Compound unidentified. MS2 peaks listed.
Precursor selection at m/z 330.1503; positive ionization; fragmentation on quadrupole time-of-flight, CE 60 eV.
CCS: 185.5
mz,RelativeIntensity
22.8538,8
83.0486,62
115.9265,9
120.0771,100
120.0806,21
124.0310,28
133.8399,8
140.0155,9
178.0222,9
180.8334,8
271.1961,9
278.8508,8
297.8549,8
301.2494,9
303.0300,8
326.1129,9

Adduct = [M+Na]+
Formula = C17H25NO2S
Groups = amide; benzene ring
Smiles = Cc1ccccc1CS(=O)C(C)C(=O)NC1CCCCC1
